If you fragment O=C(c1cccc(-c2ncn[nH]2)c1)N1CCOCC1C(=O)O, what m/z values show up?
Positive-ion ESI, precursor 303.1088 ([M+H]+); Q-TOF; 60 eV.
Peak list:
msms = [(89.039, 9.0, "C7H5+"), (90.034, 59.0, "C6H4N+"), (102.034, 12.9, "C7H4N+"), (116.050, 3.6, "C8H6N+"), (117.045, 80.6), (130.040, 2.5), (144.056, 100.0, "C8H6N3+"), (172.051, 4.6, "C9H6N3O+")]
Collision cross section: 167.4
